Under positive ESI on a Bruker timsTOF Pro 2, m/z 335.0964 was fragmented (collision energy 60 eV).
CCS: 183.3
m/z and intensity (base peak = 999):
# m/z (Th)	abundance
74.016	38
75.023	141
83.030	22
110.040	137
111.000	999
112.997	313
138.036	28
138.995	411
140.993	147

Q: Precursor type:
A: [M+H]+
Q: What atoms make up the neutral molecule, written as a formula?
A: C17H16ClFN2O2
Q: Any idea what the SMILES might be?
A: O=C(CCCNC(=O)c1ccc(Cl)cc1)Nc1ccc(F)cc1
